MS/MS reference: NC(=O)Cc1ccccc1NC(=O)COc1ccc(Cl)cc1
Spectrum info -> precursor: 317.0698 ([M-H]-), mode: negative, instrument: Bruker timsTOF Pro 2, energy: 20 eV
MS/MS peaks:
126.9958 <100>; 274.0638 <64>; 317.0705 <58>; 216.0581 <38>; 242.0391 <12>; 259.0627 <8>; 126.0107 <6>
CCS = 173.5
